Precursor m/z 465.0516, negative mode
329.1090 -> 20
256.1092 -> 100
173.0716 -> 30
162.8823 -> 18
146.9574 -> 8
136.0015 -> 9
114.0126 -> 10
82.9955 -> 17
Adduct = [M+Cl]-
Formula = C21H19FN2O3S2
Fragments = 173.0716 C10H9N2O-, 146.9574 C4H3O2S2-, 82.9955 C4H3S-
Smiles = O=C(Cc1ccc(F)cc1)Nc1ccc2c(c1)N(S(=O)(=O)c1cccs1)CCC2
Instrument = Orbitrap ID-X
Collision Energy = NCE 60%
